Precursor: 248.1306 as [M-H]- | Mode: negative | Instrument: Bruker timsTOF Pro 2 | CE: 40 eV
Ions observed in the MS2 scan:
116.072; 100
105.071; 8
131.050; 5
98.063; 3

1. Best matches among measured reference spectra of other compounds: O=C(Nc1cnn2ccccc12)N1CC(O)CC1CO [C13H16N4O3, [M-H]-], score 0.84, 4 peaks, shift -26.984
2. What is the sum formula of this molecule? C14H19NO3
3. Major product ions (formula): 131.050 C9H7O-; 116.072 C5H10NO2-; 105.071 C8H9-
4. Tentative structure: C(CC(=O)O)C(C)NC(=O)Cc1cccc(C)c1
